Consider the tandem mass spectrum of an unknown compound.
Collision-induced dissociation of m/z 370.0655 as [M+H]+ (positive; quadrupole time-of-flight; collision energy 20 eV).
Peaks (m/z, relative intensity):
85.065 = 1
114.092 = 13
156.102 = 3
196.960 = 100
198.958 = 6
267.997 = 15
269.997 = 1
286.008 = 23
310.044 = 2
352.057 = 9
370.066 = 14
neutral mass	369.0576
precursor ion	C16H21BrNO4+
fragments	352.057 C16H19BrNO3+; 286.008 C11H13BrNO3+; 267.997 C11H11BrNO2+; 196.960 C8H6BrO+; 156.102 C8H14NO2+; 114.092 C6H12NO+
neutral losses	H2O (water) to 352.057
formula	C16H20BrNO4
rdbe	7
groups	carboxylic acid, amide, benzene ring, aryl bromide
smiles	Cc1ccc(C(=O)N(CCC(=O)O)C2CCOCC2)cc1Br
